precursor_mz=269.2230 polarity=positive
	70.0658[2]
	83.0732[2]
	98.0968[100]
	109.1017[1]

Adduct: [M+H]+
Formula: C15H28N2O2
Smiles: CCN(CC(=O)NCC1CCOC1C(C)C)C1CC1
Instrument: Bruker timsTOF Pro 2
Collision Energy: 40 eV
Ccs: 168.9
